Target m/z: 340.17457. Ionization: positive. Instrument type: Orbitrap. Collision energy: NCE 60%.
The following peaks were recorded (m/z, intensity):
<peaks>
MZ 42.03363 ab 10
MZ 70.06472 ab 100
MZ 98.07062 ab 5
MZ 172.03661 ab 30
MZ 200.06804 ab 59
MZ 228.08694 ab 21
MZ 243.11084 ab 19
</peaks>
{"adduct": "[M+H]+", "formula": "C16H20F3N5", "smiles": "Cc1nnc(CN2CCN(c3cccc(C(F)(F)F)c3)CC2)n1C"}
